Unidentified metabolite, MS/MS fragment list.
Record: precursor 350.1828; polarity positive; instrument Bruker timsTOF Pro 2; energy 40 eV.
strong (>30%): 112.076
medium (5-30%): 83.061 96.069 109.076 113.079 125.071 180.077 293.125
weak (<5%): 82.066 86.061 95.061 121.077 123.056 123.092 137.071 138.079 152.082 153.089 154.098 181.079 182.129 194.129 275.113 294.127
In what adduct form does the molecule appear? [M+H]+
Give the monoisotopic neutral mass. 349.1750
Write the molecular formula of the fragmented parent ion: C16H24N5O4+
Dominant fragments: 293.125 C13H17N4O4+, 180.077 C8H10N3O2+, 125.071 C6H9N2O+, 112.076 C6H10NO+, 83.061 C4H7N2+
Interpret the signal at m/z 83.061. C4H7N2+
For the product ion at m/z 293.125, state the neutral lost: C3H7N
Neutral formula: C16H23N5O4
Rings/DBs: 8
Moieties: amide; methoxy; tertiary amine; morpholine; imidazole
Proposed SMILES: COCc1cc(C(=O)NCC2OCCN(C)C2c2cncn2C)no1
